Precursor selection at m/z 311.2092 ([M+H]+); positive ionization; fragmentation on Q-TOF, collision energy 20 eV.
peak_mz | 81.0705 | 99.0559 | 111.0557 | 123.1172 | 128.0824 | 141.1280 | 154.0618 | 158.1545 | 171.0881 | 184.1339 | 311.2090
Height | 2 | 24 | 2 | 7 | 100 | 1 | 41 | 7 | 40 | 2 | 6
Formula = C15H26N4O3
Smiles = c1(CCNC(=O)NC(C)(CO)C2CCCCC2)nc(C)no1
